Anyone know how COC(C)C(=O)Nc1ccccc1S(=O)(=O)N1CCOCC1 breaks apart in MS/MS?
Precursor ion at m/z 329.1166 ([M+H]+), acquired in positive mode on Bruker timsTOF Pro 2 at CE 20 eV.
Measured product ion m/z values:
88.0772:11 210.0232:8 210.0275:4 242.0450:32 242.0507:100 243.0862:4 244.0449:3 244.0479:6 269.0922:12
Ion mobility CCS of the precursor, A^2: 165.1
